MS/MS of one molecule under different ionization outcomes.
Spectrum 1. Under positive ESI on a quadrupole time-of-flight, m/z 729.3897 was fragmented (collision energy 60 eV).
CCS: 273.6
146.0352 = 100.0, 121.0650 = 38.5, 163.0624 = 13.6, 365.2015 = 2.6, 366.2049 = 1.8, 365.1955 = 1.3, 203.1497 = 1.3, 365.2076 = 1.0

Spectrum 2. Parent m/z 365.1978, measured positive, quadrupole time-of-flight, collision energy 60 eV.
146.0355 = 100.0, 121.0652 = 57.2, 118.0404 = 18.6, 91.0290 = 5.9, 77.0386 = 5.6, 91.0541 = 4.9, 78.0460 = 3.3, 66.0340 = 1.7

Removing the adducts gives 364.1912 from 729.3897 as [2M+H]+, 364.1905 from 365.1978 as [M+H]+.
Write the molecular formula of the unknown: C21H24N4O2. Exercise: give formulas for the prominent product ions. from the [M+H]+ precursor, 146.0355 C7H4N3O+; 121.0652 C8H9O+; 118.0404 C6H4N3+; 91.0541 C7H7+; 77.0386 C6H5+. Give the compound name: N-{[1-(4-methoxyphenyl)cyclohexyl]methyl}pyrazolo[1,5-a]pyrimidine-3-carboxamide. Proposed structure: c1(C2(CNC(=O)c3cnn4cccnc34)CCCCC2)ccc(OC)cc1.
